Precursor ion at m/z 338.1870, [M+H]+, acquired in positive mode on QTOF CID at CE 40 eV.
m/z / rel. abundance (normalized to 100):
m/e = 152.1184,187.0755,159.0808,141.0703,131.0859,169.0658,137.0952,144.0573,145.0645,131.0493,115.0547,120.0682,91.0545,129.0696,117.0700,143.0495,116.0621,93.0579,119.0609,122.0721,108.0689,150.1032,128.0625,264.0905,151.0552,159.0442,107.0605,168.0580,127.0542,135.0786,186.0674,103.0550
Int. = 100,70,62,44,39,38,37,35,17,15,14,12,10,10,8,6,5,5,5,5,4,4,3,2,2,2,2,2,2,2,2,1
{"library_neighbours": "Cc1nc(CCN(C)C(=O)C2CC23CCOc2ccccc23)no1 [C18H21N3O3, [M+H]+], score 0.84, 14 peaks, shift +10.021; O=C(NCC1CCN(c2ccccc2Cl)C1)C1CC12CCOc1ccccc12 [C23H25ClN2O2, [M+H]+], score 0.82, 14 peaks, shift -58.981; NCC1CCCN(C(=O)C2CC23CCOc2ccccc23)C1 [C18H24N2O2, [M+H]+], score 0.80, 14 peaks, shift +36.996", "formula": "C20H23N3O2", "fragments": "187.0755 C12H11O2+; 169.0658 C12H9O+; 159.0808 C11H11O+; 152.1184 C8H14N3+; 145.0645 C10H9O+; 144.0573 C8H6N3+; 141.0703 C11H9+; 131.0859 C10H11+", "groups": "amide, benzene ring, pyridine", "smiles": "CN(C)c1ncccc1N(C)C(=O)C1CC12CCOc1ccccc12", "name": "N-[2-(dimethylamino)pyridin-3-yl]-N-methyl-2,3-dihydrospiro[1-benzopyran-4,1'-cyclopropane]-3'-carboxamide"}
